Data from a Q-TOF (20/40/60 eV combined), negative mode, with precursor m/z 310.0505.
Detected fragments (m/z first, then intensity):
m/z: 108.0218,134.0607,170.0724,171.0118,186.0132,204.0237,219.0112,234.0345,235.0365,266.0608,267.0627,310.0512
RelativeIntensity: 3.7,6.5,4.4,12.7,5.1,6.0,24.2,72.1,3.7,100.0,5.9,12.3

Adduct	[M-H]-
Neutral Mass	311.0576
Precursor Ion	C12H12N3O5S-
Fragments	266.0608 C11H12N3O3S-; 234.0345 C10H8N3O2S-; 204.0237 C9H6N3OS-; 186.0132 C9H4N3S-; 171.0118 C7H7O3S-
Formula	C12H13N3O5S
Rdbe	8
Smiles	COc1ccccc1S(=O)(=O)Nc1cnn(C)c1C(=O)O
